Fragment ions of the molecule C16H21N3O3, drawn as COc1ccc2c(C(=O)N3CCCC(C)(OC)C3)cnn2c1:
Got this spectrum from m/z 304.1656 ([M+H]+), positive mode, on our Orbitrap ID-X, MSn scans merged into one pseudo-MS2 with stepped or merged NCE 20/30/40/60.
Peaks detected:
strong (>30%): 175.050 [C9H7N2O2+]
medium (5-30%): 65.039 [C5H5+] 76.031 77.026 [C5H3N+] 120.044 [C7H6NO+] 132.032 [C7H4N2O+] 147.055 [C8H7N2O+] 160.027 [C8H4N2O2+]
